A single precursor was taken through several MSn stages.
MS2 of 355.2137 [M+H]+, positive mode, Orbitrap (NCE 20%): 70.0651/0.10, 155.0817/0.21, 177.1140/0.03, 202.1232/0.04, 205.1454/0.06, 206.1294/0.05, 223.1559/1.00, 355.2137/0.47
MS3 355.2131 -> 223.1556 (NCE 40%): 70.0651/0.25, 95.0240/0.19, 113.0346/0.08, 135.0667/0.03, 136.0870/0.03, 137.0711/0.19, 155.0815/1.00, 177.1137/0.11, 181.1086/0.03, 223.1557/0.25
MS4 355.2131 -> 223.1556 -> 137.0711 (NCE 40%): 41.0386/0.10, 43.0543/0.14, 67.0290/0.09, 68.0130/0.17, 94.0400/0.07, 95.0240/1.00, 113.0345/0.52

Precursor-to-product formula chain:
C20H27N4O2+ -(C9H8O)-> C11H19N4O+ -(C4H10N2)-> C7H9N2O+
Formula: C20H26N4O2
Smiles: CC(C)n1cnc(C(=O)NC2CCN(C(=O)CCc3ccccc3)C2)c1
Name: N-[1-(3-phenylpropanoyl)pyrrolidin-3-yl]-1-(propan-2-yl)-1H-imidazole-4-carboxamide
